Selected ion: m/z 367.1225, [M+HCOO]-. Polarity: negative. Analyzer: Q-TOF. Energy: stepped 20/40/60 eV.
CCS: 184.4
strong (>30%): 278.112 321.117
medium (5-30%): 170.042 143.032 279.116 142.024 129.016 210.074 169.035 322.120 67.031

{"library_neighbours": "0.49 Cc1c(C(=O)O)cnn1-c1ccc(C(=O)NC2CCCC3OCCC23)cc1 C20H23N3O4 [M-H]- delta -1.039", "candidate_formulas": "C15H16F2N4O2 (+0.5 ppm), C11H21F3O7 (+1.1 ppm), C14H23FO5S (-2.3 ppm), C11H22ClF3N2O3 (-8.7 ppm), C14H24Cl2N2O2 (+8.7 ppm); 53 CHNOPSFCl formulas within 10 ppm", "formula": "C15H16F2N4O2", "fragments": "321.117 C15H15F2N4O2-, 278.112 C14H14F2N3O-, 170.042 C8H6F2NO-, 143.032 C7H5F2O-, 129.016 C6H3F2O-", "groups": "urea; benzene ring; imidazole; aryl fluoride", "name": "3-(4,6-difluoro-2,3-dihydro-1-benzofuran-3-yl)-1-[3-(1H-imidazol-1-yl)propyl]urea", "smiles": "O=C(NCCCn1ccnc1)NC1COc2cc(F)cc(F)c21"}
